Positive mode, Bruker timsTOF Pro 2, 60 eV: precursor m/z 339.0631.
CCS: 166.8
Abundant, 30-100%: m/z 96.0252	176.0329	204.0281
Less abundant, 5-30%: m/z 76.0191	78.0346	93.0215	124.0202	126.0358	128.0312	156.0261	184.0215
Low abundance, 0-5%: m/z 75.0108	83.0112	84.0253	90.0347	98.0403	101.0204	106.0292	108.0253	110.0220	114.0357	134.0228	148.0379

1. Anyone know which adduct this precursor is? [M+H]+
2. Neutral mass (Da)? 338.0548
3. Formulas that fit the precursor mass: C12H13F3N2O4S (+3.0 ppm), C18H14N2OS2 (+3.2 ppm), C13H12FN4O4P (-6.5 ppm), C10H20Cl2O8 (+6.8 ppm), C11H15FN2O7S (-7.6 ppm); 127 CHNOPSFCl formulas within 10 ppm
4. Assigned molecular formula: C12H13F3N2O4S
5. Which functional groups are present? amide, sulfone, pyridine, trifluoromethyl
6. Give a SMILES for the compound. O=C(NC1CCS(=O)(=O)C1)c1cccnc1OCC(F)(F)F
